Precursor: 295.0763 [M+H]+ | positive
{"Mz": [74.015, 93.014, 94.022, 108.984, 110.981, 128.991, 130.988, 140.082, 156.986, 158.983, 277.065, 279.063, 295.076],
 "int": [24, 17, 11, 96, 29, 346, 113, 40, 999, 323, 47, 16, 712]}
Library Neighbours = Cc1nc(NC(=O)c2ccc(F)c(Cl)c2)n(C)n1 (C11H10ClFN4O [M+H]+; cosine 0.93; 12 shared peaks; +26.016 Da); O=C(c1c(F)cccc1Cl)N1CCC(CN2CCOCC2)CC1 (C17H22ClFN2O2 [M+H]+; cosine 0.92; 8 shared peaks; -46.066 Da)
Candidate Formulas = C9H13F2N4O3P (-1.1 ppm), C13H12ClFN4O (+2.2 ppm), C9H14N2O9 (-3.1 ppm), C8H14F4N2O3S (+9.9 ppm); 56 CHNOPSFCl formulas within 10 ppm
Formula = C13H12ClFN4O
Fragments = 156.986 C7H3ClFO+, 128.991 C6H3ClF+, 108.984 C6H2Cl+
Groups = amide; benzene ring; aryl fluoride; aryl chloride
Smiles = O=C(Nc1nnc2n1CCCC2)c1c(F)cccc1Cl
Instrument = Bruker timsTOF Pro 2
Collision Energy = 20/40/60 eV combined
Ccs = 162.9
